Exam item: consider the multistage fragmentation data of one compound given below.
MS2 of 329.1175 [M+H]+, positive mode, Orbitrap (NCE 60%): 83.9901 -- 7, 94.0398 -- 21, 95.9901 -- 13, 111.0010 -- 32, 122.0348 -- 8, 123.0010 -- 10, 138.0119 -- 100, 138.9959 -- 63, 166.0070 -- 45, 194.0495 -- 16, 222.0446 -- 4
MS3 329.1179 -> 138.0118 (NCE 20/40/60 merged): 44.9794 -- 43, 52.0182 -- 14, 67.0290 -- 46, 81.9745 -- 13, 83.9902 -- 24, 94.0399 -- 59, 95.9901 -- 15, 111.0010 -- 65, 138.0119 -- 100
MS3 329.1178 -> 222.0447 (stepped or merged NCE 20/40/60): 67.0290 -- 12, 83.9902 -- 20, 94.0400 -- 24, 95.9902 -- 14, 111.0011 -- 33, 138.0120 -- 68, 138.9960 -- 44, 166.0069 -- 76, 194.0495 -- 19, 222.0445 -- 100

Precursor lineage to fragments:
C15H17N6OS+ -(C7H9N)-> C8H8N5OS+
Question: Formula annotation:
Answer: C15H16N6OS
Question: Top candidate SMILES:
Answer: CCn1nnc2c(SCC(=O)N(C)c3ccccc3)ncnc21
